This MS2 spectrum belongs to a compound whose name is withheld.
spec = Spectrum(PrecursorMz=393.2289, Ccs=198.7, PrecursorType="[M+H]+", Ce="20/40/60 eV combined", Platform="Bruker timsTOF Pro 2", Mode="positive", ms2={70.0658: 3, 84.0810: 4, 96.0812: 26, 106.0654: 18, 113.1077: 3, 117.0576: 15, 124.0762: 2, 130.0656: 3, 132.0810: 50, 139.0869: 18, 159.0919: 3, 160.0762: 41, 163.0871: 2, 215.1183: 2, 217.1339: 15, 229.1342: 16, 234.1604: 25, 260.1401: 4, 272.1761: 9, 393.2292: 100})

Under [M+H]+, neutral M equals 393.2289 - 1.0073 = 392.2216 Da.
For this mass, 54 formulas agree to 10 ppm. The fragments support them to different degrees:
C14H30FN8O2P +0.7 ppm, 91%
C23H28N4O2 +1.0 ppm, 99%
C20H29FN4O3 -1.9 ppm, 99%
C16H25FN10O +4.9 ppm, 97%
Tie-break: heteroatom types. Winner C23H28N4O2 (+1.0 ppm, RDBE 12); runner-up C20H29FN4O3 needs more element kinds.
Breaking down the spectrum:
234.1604 C13H20N3O+, loss of C10H9NO
229.1342 C14H17N2O+, loss of C9H12N2O
160.0762 C10H10NO+, loss of C13H19N3O
139.0869 C7H11N2O+, loss of C16H18N2O
132.0810 C9H10N+, loss of C14H19N3O2
106.0654 C7H8N+, loss of C16H21N3O2
96.0812 C6H10N+, loss of C17H19N3O2
Substructure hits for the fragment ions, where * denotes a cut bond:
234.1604 *NC1CCN(CC(=O)Nc2ccccc2)CC1
160.0762 *C(=O)C1CCCc2cccnc21
132.0810 *C1CCCc2cccnc21
106.0654 *CCc1cccnc1*
The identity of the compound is O=C(CN1CCC(NC(=O)C2CCCc3cccnc32)CC1)Nc1ccccc1, formula C23H28N4O2.
